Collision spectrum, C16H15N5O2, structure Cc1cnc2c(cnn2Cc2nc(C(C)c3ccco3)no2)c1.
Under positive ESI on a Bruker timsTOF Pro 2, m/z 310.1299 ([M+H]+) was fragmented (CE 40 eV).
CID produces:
146.0718 (100)  95.0498 (85)  119.0612 (13)  92.0506 (10)  67.0550 (6)  134.0719 (6)  118.0654 (5)  117.0579 (4)
